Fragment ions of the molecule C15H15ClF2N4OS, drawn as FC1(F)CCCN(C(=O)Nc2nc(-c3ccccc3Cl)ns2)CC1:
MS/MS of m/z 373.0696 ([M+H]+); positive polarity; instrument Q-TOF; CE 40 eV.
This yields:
79.054:17[C6H7+] 99.061:46[C6H8F+] 142.067:58[C7H9FNO+] 162.073:59[C7H10F2NO+] 169.983:19 237.984:100[C9H5ClN3OS+]
